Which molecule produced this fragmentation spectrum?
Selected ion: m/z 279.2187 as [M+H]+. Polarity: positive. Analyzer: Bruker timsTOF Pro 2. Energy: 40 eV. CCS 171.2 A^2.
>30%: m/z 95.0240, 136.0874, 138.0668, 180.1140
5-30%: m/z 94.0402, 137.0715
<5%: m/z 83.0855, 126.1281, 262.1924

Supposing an [M+H]+ ion, M works out to 279.2187 - 1.0073 = 278.2114 Da.
Note: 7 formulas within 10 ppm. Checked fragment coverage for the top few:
C12H27FN4O2 -1.4 ppm, 2%
C15H26N4O +2.7 ppm, 100%
C13H31N2O2P -3.2 ppm, 2%
C8H23FN10 +8.3 ppm, 2%
C8H23FN10 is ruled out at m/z 180.1140, a fragment that C15H26N4O explains as C9H14N3O+.
Best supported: C15H26N4O, mass error +2.7 ppm, RDBE 5.
Product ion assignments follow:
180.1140 C9H14N3O+, loss of C6H13N
138.0668 C6H8N3O+, loss of C9H19N
136.0874 C7H10N3+, loss of C8H17NO
95.0240 C4H3N2O+, loss of C11H24N2
94.0402 C4H4N3+, loss of C11H23NO
Candidate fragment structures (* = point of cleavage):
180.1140 *CCNC(=O)c1ccn(C(C)C)n1
95.0240 *C(=O)c1ccn(*)n1
Confirmed: CC(C)n1ccc(C(=O)NCCN2CCCC2(C)C)n1 (C15H26N4O).
